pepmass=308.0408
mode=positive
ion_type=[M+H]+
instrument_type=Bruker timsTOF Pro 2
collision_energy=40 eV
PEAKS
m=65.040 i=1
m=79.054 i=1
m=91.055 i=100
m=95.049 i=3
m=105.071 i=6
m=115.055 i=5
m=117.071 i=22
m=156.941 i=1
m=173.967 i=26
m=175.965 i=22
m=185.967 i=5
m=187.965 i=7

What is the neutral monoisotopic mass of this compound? 307.0320
State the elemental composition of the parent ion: C13H15BrN3O+
Which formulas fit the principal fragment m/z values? 185.967 C5H5BrN3+; 173.967 C4H5BrN3+; 117.071 C9H9+; 115.055 C9H7+; 105.071 C8H9+; 91.055 C7H7+
Composition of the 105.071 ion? C8H9+
If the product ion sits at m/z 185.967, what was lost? C8H10O
Which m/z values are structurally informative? 91.055 = benzyl/tropylium
Which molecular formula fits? C13H14BrN3O
In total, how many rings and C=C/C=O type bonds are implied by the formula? 8
Functional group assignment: alcohol; aniline nitrogen; benzene ring; pyrimidine; aryl bromide
SMILES: OCC(Cc1ccccc1)Nc1ncc(Br)cn1
